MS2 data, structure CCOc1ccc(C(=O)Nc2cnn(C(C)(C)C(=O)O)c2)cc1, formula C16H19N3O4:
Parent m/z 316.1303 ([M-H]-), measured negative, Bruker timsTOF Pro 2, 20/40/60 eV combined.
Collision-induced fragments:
# Big peaks, above 30% of base peak
245.1297, 272.1410 [C15H18N3O2-], 316.1309 [C16H18N3O4-]
# Mid-size peaks, 5-30%
81.0464, 92.0277, 108.0574 [C5H6N3-], 120.0227, 188.0701, 201.0669 [C11H9N2O2-], 226.0623 [C12H8N3O2-], 230.0929 [C12H12N3O2-], 256.1094 [C14H14N3O2-]
Collision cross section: 173.9
